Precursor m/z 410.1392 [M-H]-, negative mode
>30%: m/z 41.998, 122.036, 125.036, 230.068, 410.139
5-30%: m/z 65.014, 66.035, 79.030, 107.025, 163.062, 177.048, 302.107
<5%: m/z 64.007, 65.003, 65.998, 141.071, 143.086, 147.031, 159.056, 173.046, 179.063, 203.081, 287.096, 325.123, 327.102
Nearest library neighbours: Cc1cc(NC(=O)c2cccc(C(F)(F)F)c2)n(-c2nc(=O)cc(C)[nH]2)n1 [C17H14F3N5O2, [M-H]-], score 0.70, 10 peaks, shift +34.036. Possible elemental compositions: C12H24ClFN9O2P (+0.4 ppm), C21H22ClN5O2 (+0.7 ppm), C27H22FNS (+1.9 ppm), C10H25Cl2F2N9O2 (-2.8 ppm), C13H26ClF4N5OS (-4.4 ppm); 78 CHNOPSFCl formulas within 5 ppm. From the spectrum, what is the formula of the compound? C21H22ClN5O2. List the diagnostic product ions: 41.998 = cyanate. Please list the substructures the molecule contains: amide; benzene ring; pyrazole; pyrimidine; aryl chloride. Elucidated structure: Cc1cc(NC(=O)C2(c3ccc(Cl)cc3)CCCC2)n(-c2nc(=O)cc(C)[nH]2)n1. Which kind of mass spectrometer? Orbitrap ID-X, MSn scans merged into one pseudo-MS2. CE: NCE 20/40/45/60 merged.
